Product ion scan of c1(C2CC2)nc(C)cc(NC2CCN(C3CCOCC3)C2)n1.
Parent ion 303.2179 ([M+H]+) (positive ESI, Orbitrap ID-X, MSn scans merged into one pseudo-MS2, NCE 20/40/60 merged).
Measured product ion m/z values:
mz = 42.034 43.018 55.054 57.070 67.054 68.049 70.065 83.060 84.080 107.060 110.096 135.091 150.102 174.103 176.118 190.134 303.218
INTENSITY = 33 22 46 23 43 43 167 34 48 34 197 218 186 117 34 85 1000
